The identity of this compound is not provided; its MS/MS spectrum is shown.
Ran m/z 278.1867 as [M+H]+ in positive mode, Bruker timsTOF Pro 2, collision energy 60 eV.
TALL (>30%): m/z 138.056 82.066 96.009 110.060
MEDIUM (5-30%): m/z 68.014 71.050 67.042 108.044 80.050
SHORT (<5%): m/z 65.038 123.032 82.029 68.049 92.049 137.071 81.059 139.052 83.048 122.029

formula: C15H23N3O2
smiles: CC(C)c1ocnc1C(=O)N(CCC#N)CC(C)(C)C
name: N-(2-cyanoethyl)-N-(2,2-dimethylpropyl)-5-(propan-2-yl)-1,3-oxazole-4-carboxamide
